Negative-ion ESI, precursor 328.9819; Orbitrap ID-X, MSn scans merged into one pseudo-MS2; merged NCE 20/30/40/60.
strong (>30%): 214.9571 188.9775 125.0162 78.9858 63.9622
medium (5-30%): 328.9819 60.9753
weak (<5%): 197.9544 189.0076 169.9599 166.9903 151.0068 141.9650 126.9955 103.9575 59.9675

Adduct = [M-H]-
Neutral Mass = 329.9900
Formula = C12H11ClN2O3S2
Fragments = 214.9571 C8H4ClO3S-; 188.9775 C7H6ClO2S-; 141.9650 C6H3ClS-; 103.9575 C2O3S-; 78.9858 CH3O2S-; 63.9622 O2S-; 60.9753 CHOS-; 59.9675 COS-
Smiles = C(=O)(CS(=O)(=O)c1ccc(Cl)cc1)Nc1nc(C)cs1
